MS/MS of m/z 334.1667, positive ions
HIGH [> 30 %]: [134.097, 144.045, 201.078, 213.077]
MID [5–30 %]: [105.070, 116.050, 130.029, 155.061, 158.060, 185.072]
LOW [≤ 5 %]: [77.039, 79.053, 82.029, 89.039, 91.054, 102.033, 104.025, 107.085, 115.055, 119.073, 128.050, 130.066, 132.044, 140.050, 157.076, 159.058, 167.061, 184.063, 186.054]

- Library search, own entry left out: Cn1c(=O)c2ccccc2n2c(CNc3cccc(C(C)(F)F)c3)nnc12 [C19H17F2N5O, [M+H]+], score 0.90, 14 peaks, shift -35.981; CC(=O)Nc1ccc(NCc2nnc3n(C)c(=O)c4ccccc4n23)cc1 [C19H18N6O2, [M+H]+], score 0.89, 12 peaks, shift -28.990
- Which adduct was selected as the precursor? [M+H]+
- Which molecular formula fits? C19H19N5O
- Label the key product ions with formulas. 213.077 C11H9N4O+; 201.078 C10H9N4O+; 184.063 C9H6N5+; 134.097 C9H12N+; 116.050 C8H6N+; 105.070 C8H9+
- Assigned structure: Cc1cccc(NCc2nnc3n(C)c(=O)c4ccccc4n23)c1C
- MS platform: Bruker timsTOF Pro 2
- Collision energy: 40 eV
- CCS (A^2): 182.9
